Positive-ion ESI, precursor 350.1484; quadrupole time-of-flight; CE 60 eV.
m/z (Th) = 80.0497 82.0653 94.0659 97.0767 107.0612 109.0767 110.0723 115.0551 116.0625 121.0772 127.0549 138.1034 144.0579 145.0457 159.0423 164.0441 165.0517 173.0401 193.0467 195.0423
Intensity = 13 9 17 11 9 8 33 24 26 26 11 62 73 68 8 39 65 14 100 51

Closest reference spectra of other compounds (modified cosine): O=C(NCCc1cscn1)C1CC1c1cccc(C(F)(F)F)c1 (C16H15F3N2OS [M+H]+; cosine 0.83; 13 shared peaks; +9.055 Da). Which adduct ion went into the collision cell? [M+H]+. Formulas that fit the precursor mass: C18H18F3N3O (+2.7 ppm), C13H25ClN5O2P (-6.6 ppm), C13H21F2N5O2S (+7.8 ppm), C18H24NO4P (-9.1 ppm), C10H20ClN9O3 (+9.6 ppm); 62 CHNOPSFCl formulas within 10 ppm. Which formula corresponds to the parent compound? C18H18F3N3O. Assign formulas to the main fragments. 195.0423 C11H6F3+; 193.0467 C11H7F2O+; 173.0401 C11H6FO+. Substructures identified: amide; benzene ring; pyrazole; trifluoromethyl. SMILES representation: Cn1nc2c(c1NC(=O)C1CC1c1ccccc1C(F)(F)F)CCC2.
